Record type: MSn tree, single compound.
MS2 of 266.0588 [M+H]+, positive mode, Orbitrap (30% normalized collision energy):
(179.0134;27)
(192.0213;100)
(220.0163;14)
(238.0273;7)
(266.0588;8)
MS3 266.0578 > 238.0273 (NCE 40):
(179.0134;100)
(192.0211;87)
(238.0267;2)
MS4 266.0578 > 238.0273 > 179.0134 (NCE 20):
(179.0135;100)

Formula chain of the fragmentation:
C13H13ClNO3+ -(C2H4)-> C11H9ClNO3+ -(C2H3O2)-> C9H6ClNO+
formula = C13H12ClNO3
smiles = CCOC(=O)COc1ccc(Cl)c2cccnc12
